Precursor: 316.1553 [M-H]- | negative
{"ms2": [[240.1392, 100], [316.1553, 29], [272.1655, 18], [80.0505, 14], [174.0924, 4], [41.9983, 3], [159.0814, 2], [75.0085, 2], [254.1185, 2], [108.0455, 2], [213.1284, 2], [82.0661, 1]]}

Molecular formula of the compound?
C18H23NO4
From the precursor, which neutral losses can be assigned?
CO2 (carbon dioxide) to 272.1655
Can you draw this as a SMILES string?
COCC1(C(=O)O)CCN(C(=O)c2ccc3c(c2)CCCC3)C1
Instrument:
Orbitrap ID-X, MSn scans merged into one pseudo-MS2
Which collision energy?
merged NCE 20/30/40/60
